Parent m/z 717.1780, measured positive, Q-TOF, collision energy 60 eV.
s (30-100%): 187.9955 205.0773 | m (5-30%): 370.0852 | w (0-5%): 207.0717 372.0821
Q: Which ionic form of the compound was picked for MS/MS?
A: [2M+Na]+
Q: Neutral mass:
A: 347.0940
Q: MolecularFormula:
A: C16H17N3O4S
Q: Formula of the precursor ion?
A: C32H34N6NaO8S2+
Q: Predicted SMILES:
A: CN(Cc1nc2c(s1)CCCC2)C(=O)c1cccc([N+](=O)[O-])c1O
